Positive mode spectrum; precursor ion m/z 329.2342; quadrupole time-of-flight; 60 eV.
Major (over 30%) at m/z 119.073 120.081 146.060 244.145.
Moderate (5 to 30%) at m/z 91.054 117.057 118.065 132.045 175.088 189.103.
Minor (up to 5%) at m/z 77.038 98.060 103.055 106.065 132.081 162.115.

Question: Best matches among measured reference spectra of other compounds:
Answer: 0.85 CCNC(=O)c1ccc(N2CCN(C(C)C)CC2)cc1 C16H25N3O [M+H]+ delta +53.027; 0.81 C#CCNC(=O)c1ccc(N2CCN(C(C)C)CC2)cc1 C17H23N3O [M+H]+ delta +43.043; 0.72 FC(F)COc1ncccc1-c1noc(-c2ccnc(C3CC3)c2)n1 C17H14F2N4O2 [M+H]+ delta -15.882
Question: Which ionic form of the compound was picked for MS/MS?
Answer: [M+H]+
Question: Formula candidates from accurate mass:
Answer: C16H29FN4O2 (-1.6 ppm), C19H28N4O (+1.9 ppm), C9H26F2N10O (+3.1 ppm), C9H29FN10S (-3.7 ppm), C18H32O5 (+5.9 ppm); 13 CHNOPSFCl formulas within 10 ppm
Question: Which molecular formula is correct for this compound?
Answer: C19H28N4O
Question: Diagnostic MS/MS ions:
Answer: 77.038 = phenyl
Question: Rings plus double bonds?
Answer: 8
Question: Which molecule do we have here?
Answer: N-(2-cyano-2,2-dimethylethyl)-4-[4-(propan-2-yl)piperazin-1-yl]benzamide
Question: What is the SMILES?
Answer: C1CN(c2ccc(C(=O)NCC(C)(C)C#N)cc2)CCN1C(C)C
